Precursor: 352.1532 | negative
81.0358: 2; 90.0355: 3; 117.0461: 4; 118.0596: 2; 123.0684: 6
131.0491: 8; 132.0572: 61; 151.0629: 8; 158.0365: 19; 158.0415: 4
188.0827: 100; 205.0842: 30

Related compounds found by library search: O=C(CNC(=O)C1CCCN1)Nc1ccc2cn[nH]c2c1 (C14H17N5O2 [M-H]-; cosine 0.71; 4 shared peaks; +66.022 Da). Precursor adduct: [M-H]-. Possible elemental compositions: C17H19N7O2 (+1.3 ppm), C11H25Cl2N9 (-1.5 ppm), C10H24FN9S2 (+7.0 ppm), C15H18F3N7 (+8.2 ppm); 51 CHNOPSFCl formulas within 10 ppm. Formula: C17H19N7O2. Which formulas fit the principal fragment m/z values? 205.0842 C8H9N6O-, 188.0827 C10H10N3O-, 158.0365 C8H4N3O-, 132.0572 C7H6N3-, 131.0491 C9H7O-, 123.0684 C5H7N4-, 117.0461 C7H5N2-, 90.0355 C6H4N-. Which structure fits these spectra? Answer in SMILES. CCC(=O)Nc1cccc(-c2noc(C3Cn4cnnc4CN3C)n2)c1. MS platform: Bruker timsTOF Pro 2. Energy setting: 40 eV. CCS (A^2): 197.2.
